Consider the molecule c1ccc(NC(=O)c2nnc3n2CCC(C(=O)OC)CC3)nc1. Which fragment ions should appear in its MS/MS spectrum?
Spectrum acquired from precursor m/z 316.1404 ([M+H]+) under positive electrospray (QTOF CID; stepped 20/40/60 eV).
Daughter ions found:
78.0341|25(C5H4N+) 82.0401|2(C3H4N3+) 92.0494|3 108.0558|5(C5H6N3+) 109.0761|3
121.0401|55(C6H5N2O+) 136.0874|38(C7H10N3+) 164.0821|7(C8H10N3O+) 196.1085|100(C9H14N3O2+) 316.1404|30(C15H18N5O3+)
